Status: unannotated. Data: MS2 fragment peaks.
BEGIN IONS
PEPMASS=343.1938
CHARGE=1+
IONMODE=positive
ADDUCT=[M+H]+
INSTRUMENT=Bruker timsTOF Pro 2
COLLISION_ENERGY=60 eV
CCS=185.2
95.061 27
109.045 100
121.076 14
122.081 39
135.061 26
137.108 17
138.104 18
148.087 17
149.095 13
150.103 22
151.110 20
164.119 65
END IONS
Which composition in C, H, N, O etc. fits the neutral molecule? C19H23FN4O
Groups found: amide; aniline nitrogen; benzene ring; piperazine; pyrimidine; aryl fluoride
Elucidated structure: CC(C)c1nccc(N2CCN(C(=O)Cc3ccccc3F)CC2)n1
